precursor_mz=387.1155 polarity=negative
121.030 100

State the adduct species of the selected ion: [M-H]-
Candidate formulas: C20H18F2N2O4 (-1.8 ppm), C20H21ClF4O (+2.8 ppm), C22H22ClFO3 (-3.5 ppm), C11H23ClFN6O4P (+9.5 ppm); 150 CHNOPSFCl formulas within 10 ppm
Predicted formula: C20H18F2N2O4
Which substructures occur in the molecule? amide, lactam, phenol, benzene ring, aryl fluoride
Which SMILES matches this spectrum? c1ccc(F)c(N2CC(C(=O)N3CCOc4cc(O)ccc4C3)CC2=O)c1F
Instrument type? Bruker timsTOF Pro 2
Which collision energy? 40 eV
Collision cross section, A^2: 197.2
